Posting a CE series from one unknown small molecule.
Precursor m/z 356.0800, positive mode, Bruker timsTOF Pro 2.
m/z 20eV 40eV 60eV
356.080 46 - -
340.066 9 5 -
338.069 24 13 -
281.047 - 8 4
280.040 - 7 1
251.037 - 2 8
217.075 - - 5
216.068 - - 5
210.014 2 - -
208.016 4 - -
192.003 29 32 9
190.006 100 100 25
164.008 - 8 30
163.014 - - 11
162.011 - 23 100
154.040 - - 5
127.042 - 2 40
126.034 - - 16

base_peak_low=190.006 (C10H5ClNO+); base_peak_high=162.011 (C9H5ClN+)
ADDUCT: [M+H]+
FRAGMENTS: 338.069 C18H13ClN3O2+; 190.006 C10H5ClNO+; 162.011 C9H5ClN+; 127.042 C9H5N+; 126.034 C9H4N+
FORMULA: C18H14ClN3O3
SMILES: NC(=O)COc1ccc(NC(=O)c2cc(Cl)cc3cccnc23)cc1
